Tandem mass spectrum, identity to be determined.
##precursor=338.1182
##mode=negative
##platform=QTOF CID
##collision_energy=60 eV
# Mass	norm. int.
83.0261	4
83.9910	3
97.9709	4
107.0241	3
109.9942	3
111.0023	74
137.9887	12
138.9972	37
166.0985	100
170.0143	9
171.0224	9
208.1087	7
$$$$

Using [M-H]-, the arithmetic 338.1182 + 1.0073 gives 339.1255 Da for M.
Exam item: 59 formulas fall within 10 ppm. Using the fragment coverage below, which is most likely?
C15H21N3O4S +0.6 ppm, 100%
C12H22FN3O5S -2.8 ppm, 100%
C9H22N7O3PS +3.6 ppm, 100%
C13H26NO5PS -4.3 ppm, 100%
C11H20F2N5O3P -5.0 ppm, 100%
Tied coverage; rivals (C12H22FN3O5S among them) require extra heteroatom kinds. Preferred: C15H21N3O4S, +0.6 ppm, RDBE 7.
My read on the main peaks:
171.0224 C6H7N2O2S-, loss of C9H13NO2
170.0143 C6H6N2O2S-, loss of C9H14NO2
138.9972 C5H3N2OS-, loss of C10H17NO3
111.0023 C4H3N2S-, loss of C11H17NO4
109.9942 C4H2N2S-, loss of C11H18NO4
Annotation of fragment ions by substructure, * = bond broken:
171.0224 *Nc1nc(C)c(C(=O)OC)s1
170.0143 *Nc1nc(C)c(C(=O)OC)s1
111.0023 *Nc1nc(C)c(*)s1
109.9942 *Nc1nc(C)c(*)s1
This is methyl 2-[2-(1-acetylpiperidin-2-yl)acetamido]-4-methyl-1,3-thiazole-5-carboxylate (C15H21N3O4S): COC(=O)c1sc(NC(=O)CC2CCCCN2C(C)=O)nc1C
